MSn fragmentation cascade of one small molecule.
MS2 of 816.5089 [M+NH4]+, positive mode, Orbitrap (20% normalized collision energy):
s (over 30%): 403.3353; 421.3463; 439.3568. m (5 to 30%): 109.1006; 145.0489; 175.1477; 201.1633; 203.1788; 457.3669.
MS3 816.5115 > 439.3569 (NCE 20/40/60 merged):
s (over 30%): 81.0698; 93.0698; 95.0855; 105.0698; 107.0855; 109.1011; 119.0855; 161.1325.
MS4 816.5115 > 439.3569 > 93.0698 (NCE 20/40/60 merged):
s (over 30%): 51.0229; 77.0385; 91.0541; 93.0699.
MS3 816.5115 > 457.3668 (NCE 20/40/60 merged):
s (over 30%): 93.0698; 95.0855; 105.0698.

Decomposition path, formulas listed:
C42H74NO14+ -(C12H27NO12)-> C30H47O2+ -(C23H38O2)-> C7H9+
C42H74NO14+ -(C12H25NO11)-> C30H49O3+
Question: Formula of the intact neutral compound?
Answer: C42H70O14
Question: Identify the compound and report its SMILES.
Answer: CC(=CCCC(CO)C1CCC2(C)C3CCC4C(C)(C)C(OC5OC(CO)C(O)C(O)C5O)CC(O)C45CC35CCC12C)COC1OC(CO)C(O)C(O)C1O
